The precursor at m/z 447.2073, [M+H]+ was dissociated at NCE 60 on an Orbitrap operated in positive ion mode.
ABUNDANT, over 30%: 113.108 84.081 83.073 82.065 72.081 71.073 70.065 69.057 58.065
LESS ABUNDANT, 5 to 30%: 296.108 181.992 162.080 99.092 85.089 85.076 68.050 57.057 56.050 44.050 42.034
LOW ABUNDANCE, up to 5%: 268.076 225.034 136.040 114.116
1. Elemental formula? C22H30N4O4S
2. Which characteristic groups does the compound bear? tertiary amine; sulfonamide; urea; benzene ring
3. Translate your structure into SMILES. Cc1ccccc1OCCNC(=O)Nc1cccc(S(=O)(=O)N2CCCN(C)CC2)c1
